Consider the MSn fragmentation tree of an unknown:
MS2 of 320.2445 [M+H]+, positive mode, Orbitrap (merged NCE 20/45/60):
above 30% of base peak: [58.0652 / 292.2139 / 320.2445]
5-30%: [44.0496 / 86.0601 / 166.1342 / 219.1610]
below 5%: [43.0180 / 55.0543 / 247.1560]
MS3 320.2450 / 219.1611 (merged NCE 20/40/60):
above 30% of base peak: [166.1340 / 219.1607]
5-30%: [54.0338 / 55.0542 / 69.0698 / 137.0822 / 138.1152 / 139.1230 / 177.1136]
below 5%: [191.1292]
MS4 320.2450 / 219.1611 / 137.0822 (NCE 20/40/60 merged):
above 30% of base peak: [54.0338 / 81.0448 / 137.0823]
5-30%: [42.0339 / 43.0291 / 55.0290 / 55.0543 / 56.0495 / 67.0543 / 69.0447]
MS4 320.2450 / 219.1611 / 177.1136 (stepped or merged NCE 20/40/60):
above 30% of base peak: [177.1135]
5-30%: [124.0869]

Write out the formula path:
C17H30N5O+, minus C5H11NO gives C12H19N4+, minus C6H10 gives C6H9N4+
C17H30N5O+, minus C5H11NO gives C12H19N4+, minus C3H6 gives C9H13N4+
Question: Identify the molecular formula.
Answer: C17H29N5O
Question: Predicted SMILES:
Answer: CC1CC(C)CN(c2nnc(C3CCC3)n2CC(=O)N(C)C)C1
